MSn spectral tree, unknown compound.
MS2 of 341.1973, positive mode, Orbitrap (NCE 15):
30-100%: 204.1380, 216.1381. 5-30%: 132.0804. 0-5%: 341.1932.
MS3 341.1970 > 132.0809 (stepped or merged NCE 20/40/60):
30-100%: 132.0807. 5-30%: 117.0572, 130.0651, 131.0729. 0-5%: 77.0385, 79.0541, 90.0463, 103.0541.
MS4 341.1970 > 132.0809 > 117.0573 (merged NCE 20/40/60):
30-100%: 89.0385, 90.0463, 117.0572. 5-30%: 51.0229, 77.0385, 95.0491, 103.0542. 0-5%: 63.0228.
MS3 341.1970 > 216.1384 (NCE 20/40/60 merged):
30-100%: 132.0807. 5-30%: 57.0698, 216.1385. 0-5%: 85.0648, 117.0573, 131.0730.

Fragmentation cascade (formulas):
C19H25N4O2+ -(C10H15N3O2)-> C9H10N+ -(CH3)-> C8H7N+
C19H25N4O2+ -(C5H7N3O)-> C14H18NO+
Question: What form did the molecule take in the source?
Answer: [M+H]+
Question: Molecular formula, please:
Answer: C19H24N4O2
Question: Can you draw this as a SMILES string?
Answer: CC(C)CC(=O)N1CCc2cc(CNC(=O)c3ccnn3C)ccc21
Question: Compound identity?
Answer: 1-METHYL-N-{[1-(3-METHYLBUTANOYL)-2,3-DIHYDRO-1H-INDOL-5-YL]METHYL}-1H-PYRAZOLE-5-CARBOXAMIDE
